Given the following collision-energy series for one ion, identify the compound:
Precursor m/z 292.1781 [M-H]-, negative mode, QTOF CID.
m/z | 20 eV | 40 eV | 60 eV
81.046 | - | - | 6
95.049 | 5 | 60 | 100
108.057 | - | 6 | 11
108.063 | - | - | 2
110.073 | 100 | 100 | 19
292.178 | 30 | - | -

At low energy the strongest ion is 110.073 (C5H8N3-), but at high energy 95.049 (C6H7O-) outgrows it.
{"fragments": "110.073 C5H8N3-, 108.057 C5H6N3-, 95.049 C6H7O-", "formula": "C14H23N5O2", "smiles": "Cc1cc(NC(=O)NCCN2CCCCCC2=O)n(C)n1"}
